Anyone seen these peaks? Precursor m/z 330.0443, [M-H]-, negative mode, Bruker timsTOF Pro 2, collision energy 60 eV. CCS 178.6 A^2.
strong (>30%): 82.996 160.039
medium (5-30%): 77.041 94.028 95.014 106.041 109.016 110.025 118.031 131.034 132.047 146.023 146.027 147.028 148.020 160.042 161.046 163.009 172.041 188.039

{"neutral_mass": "331.0514", "formula": "C16H13NO5S", "rdbe": "11", "groups": "carboxylic acid; amide; furan; thiophene", "smiles": "O=C(O)c1ccc(C(=O)N(Cc2ccco2)Cc2cccs2)o1"}
